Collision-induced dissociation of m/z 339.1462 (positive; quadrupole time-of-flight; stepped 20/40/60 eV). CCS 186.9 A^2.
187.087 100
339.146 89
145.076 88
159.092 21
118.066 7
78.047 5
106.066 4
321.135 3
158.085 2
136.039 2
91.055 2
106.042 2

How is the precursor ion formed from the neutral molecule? [M+H]+
Formulas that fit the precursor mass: C11H23F4N2O3P (+2.0 ppm), C18H18N4O3 (+3.1 ppm), C14H23FO8 (+3.6 ppm), C23H18N2O (-8.8 ppm); 51 CHNOPSFCl formulas within 10 ppm
Empirical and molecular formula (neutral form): C18H18N4O3
Which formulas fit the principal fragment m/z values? 187.087 C11H11N2O+, 159.092 C10H11N2+, 145.076 C9H9N2+, 118.066 C8H8N+, 106.066 C7H8N+, 78.047 C6H6+
Do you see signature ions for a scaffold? 91.055 = benzyl/tropylium
Resolved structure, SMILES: c1ccc2[nH]c(CCC(=O)NCc3ccc([N+](=O)[O-])cc3)nc2c1C
What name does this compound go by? 3-(4-methyl-1H-1,3-benzodiazol-2-yl)-N-[(4-nitrophenyl)methyl]propanamide
